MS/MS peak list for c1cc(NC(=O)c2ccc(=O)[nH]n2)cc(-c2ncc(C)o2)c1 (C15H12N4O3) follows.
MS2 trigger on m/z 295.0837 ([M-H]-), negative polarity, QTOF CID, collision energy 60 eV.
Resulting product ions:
      M/Z INTENSITY assignment
   82.029        11   C4H4NO-
   92.999         2
   95.025        57  C4H3N2O-
  117.046       100
  118.029        14   C7H4NO-
  141.043         7
  167.061         4
  173.072        13 C10H9N2O-
CCS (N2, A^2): 264.8
